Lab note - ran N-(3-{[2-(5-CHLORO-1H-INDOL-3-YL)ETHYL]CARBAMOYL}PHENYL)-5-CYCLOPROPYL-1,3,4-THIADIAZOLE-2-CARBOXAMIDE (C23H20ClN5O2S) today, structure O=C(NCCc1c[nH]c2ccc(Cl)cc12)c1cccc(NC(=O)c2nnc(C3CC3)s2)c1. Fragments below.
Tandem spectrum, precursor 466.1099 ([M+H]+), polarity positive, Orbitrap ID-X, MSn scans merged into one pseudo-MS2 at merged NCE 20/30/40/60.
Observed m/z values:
```
466.1089 [7],
323.0579 [2],
272.0489 [52],
178.0418 [53],
146.0347 [27],
146.0235 [100],
143.0728 [57],
142.0650 [8],
136.0393 [15],
118.0287 [2],
117.0572 [9],
116.0619 [5],
115.0541 [13],
90.0338 [56],
89.0385 [5],
64.0181 [6],
63.0228 [17]
```
